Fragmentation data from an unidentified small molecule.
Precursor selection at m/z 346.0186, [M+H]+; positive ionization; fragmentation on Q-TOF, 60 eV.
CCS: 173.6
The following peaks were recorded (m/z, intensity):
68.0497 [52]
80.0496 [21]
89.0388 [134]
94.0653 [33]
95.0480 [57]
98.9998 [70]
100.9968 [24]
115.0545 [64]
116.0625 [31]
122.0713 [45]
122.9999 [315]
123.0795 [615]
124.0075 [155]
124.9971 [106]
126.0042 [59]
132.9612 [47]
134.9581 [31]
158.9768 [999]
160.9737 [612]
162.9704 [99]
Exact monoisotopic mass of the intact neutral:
345.0106
Assign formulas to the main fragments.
158.9768 C7H5Cl2+, 124.0075 C7H5Cl+, 122.9999 C7H4Cl+, 122.0713 C6H8N3+, 89.0388 C7H5+
Candidate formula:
C13H13Cl2N3O2S
Substructures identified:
benzene ring, aryl chloride
Assigned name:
3-cyclopropyl-5-{[(2,6-dichlorophenyl)methanesulfonyl]methyl}-1H-1,2,4-triazole
What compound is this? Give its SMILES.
O=S(=O)(Cc1nc(C2CC2)n[nH]1)Cc1c(Cl)cccc1Cl
